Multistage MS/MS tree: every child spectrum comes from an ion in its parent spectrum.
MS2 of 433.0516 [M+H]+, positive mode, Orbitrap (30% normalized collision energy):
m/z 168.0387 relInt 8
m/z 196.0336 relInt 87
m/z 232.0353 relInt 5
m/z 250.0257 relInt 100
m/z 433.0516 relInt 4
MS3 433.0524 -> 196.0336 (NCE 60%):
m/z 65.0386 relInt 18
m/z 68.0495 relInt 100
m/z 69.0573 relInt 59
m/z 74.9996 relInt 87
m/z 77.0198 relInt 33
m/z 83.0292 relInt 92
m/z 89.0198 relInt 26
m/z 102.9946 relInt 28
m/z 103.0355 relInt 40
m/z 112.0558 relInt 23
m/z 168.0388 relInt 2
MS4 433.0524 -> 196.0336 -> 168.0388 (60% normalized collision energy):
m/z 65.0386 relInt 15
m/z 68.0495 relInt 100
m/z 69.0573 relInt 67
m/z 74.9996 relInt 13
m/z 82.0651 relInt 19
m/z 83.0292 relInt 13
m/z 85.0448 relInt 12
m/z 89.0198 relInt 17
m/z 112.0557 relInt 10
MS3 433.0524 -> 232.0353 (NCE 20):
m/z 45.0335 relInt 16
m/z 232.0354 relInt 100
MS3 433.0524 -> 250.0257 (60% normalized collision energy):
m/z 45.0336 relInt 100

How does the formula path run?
C14H15ClF5N4O2S+ -(C7H6F3N3OS)-> C7H9ClF2NO+ -(CO)-> C6H9ClF2N+
C14H15ClF5N4O2S+ -(C6H7ClF3NO)-> C8H8F2N3OS+
C14H15ClF5N4O2S+ -(C6H8ClF2NO)-> C8H7F3N3OS+
State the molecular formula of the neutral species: C14H14ClF5N4O2S. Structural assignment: COCc1nn2c(CN3CC(CC(F)(F)Cl)CC3=O)c(C(F)(F)F)nc2s1. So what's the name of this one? Padsevonil.
